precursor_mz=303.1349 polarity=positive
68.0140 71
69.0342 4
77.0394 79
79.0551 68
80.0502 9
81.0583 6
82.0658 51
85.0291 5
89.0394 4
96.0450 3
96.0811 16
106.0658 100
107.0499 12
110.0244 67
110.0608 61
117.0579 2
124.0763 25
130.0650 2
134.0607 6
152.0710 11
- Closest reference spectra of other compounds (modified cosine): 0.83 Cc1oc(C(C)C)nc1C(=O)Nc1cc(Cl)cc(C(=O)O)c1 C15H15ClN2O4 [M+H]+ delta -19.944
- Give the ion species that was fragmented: [M+H]+
- Formula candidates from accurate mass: C16H18N2O4 (+3.2 ppm), C16H18F4O (-5.8 ppm), C12H24ClFO5 (-6.6 ppm), C16H21ClF2O (+9.0 ppm); 40 CHNOPSFCl formulas within 10 ppm
- Which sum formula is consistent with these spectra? C16H18N2O4
- Top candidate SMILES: Cc1ccc(C(=O)O)cc1NC(=O)c1nc(C(C)C)oc1C
- Compound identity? 4-methyl-3-[5-methyl-2-(propan-2-yl)-1,3-oxazole-4-amido]benzoic acid
- Instrument: Bruker timsTOF Pro 2
- Which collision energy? 60 eV
- CCS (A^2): 175.6
